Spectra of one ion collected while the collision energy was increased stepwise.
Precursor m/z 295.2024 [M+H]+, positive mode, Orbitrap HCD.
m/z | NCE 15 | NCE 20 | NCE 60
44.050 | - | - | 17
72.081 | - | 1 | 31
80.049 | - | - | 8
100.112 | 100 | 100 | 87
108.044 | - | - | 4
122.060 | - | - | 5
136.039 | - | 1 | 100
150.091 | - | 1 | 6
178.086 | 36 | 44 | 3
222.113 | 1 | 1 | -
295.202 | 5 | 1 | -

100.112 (C6H14N+) rules the low-energy spectrum, and 136.039 (C7H6NO2+) rules the high-energy one.
1. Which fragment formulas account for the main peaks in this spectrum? 178.086 C10H12NO2+; 136.039 C7H6NO2+; 100.112 C6H14N+; 72.081 C4H10N+; 44.050 C2H6N+
2. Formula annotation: C16H26N2O3
3. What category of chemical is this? Benzoic acids and derivatives
4. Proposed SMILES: CCCOc1cc(N)ccc1C(=O)OCCN(CC)CC
5. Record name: Propoxycaine
